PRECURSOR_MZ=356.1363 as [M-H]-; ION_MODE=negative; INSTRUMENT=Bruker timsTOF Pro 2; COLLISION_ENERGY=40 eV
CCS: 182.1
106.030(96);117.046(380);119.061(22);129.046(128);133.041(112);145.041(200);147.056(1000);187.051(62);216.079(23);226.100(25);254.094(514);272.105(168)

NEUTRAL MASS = 357.1437
FORMULA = C17H19N5O4
RDBE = 11
GROUPS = amide; lactam; alcohol; tertiary amine; benzene ring; pyrrolidine
SMILES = Cc1noc(C2CC(O)CN2CC(=O)N2CC(=O)Nc3ccccc32)n1
